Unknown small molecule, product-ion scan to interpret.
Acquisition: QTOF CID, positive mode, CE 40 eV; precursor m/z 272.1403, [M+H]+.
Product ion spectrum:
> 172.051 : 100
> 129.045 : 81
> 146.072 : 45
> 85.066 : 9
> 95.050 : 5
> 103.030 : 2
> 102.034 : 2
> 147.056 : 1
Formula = C15H17N3O2
Rdbe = 9
Groups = amide, methoxy, pyridine
Smiles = N(C(=O)CC1(OC)CCC1)c1nccc2ncccc12
Name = 2-(1-methoxycyclobutyl)-N-(1,6-naphthyridin-5-yl)acetamide
